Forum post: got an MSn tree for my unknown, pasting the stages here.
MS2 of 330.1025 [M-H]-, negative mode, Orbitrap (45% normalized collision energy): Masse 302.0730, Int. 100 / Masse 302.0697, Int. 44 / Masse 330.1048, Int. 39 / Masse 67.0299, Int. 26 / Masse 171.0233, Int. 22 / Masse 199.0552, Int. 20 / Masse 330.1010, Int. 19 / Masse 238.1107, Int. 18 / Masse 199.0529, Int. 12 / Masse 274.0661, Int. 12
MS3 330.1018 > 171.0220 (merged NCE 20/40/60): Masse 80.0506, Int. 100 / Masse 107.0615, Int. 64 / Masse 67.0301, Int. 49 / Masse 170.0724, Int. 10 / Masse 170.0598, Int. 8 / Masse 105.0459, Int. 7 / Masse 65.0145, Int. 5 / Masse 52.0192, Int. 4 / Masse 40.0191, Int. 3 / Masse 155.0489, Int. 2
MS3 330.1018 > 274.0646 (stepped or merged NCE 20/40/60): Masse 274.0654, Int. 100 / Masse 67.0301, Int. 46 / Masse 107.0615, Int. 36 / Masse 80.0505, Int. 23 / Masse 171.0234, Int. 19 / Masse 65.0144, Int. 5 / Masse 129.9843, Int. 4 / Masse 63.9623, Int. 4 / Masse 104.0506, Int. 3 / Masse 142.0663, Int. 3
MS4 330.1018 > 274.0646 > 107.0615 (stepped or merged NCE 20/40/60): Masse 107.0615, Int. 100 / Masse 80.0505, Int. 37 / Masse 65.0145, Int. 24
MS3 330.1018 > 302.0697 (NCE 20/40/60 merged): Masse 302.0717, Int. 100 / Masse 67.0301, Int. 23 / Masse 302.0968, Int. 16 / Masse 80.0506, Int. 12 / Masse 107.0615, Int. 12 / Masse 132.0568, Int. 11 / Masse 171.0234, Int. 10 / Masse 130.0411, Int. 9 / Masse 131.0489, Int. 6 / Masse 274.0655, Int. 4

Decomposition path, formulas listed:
C15H16N5O2S- -(C2H4N2)-> C13H12N3O2S- -(C7H5NO2S)-> C6H7N2-
C15H16N5O2S- -(C2H4)-> C13H12N5O2S-
1. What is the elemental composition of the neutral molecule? C15H17N5O2S
2. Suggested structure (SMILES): O=S(=O)(Nc1cccc2cn[nH]c12)c1ccnn1CC1CCC1
